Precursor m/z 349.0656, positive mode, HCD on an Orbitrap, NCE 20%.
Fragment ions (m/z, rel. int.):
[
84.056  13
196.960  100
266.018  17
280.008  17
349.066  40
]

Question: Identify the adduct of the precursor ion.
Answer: [M+H]+
Question: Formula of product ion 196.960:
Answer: C8H6BrO+
Question: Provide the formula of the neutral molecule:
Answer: C15H17BrN4O
Question: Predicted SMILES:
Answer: Cc1ccc(Br)cc1C(=O)N1CCCC1c1nncn1C
